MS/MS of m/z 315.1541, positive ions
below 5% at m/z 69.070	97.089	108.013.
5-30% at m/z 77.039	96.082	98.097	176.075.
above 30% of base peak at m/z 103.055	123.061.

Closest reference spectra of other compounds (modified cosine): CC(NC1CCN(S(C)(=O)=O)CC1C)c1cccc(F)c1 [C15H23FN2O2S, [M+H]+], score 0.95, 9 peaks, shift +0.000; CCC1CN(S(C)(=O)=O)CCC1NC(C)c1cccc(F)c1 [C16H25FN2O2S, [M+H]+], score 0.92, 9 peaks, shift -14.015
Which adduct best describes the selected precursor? [M+H]+
Neutral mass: 314.1464
Possible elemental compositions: C16H27O2PS (-0.4 ppm), C15H23FN2O2S (+1.3 ppm), C14H28ClFO2S (-4.6 ppm), C10H18N8O4 (+5.5 ppm), C13H27ClO6 (-8.9 ppm); 39 CHNOPSFCl formulas within 10 ppm
Assigned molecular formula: C15H23FN2O2S
Label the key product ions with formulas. 176.075 C7H14NO2S+, 123.061 C8H8F+, 98.097 C6H12N+
Translate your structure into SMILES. CC(NC1CCN(S(C)(=O)=O)CC1C)c1ccccc1F
Which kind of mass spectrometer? Bruker timsTOF Pro 2
Collision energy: 40 eV
CCS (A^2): 164.8
